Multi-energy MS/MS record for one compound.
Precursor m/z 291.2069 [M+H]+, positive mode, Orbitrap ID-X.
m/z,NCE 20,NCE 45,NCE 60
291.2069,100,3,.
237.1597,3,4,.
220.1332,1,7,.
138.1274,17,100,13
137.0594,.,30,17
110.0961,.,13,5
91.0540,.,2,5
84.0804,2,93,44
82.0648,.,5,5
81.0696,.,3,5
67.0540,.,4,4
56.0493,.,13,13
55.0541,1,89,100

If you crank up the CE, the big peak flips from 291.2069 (C17H27N2O2+) to 55.0541 (C4H7+).
1. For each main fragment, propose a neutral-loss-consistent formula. 138.1274 C9H16N+, 137.0594 C8H9O2+, 110.0961 C7H12N+, 84.0804 C5H10N+, 56.0493 C3H6N+, 55.0541 C4H7+
2. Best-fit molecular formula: C17H26N2O2
3. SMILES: C(=O)(NC1CCN(CC2CC2)CC1)c1occc1C(C)C
